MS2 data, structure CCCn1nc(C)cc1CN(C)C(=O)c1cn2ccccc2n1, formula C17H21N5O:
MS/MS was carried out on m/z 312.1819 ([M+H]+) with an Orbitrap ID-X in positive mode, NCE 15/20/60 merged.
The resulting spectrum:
s, > 30 %: 137.107
m, 5–30 %: 312.182, 109.076, 95.060
w, ≤ 5 %: 163.050, 113.071, 97.076, 96.081, 81.057, 41.038
